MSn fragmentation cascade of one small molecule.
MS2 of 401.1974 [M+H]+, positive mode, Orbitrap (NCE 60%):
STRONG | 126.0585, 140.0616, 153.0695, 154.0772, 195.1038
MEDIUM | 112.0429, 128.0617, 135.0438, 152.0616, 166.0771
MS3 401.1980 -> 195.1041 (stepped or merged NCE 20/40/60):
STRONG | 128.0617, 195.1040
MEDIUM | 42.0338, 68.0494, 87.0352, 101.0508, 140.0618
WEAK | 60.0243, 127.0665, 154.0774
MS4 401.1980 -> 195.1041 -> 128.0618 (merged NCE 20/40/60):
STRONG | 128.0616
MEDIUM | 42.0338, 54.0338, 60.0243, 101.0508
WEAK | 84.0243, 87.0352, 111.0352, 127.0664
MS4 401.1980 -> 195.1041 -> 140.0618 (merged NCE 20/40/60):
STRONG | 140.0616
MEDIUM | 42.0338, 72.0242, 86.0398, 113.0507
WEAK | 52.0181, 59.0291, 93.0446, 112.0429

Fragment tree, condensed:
C21H26FN4O3+ -(C12H14O3)-> C9H12FN4+ -(C4H5N)-> C5H7FN3+
C21H26FN4O3+ -(C12H14O3)-> C9H12FN4+ -(C3H5N)-> C6H7FN3+
Formula: C21H25FN4O3
Smiles: Cc1ncnc(N2CCN(C(=O)COc3cccc4c3OC(C)(C)C4)CC2)c1F
